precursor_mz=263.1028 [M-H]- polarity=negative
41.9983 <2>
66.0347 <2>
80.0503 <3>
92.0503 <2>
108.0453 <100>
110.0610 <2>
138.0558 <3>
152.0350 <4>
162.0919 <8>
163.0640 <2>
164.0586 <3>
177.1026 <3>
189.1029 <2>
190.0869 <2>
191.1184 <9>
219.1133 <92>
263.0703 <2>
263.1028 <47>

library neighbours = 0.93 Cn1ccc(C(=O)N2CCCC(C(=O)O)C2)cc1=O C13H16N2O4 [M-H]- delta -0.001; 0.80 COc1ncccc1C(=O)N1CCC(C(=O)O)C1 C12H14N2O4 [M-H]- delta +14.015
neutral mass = 264.1110
formula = C13H16N2O4
precursor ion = C13H15N2O4-
groups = carboxylic acid; amide; pyridine; piperidine
smiles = Cn1ccc(C(=O)N2CCC(C(=O)O)CC2)cc1=O
instrument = Orbitrap ID-X
collision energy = NCE 30
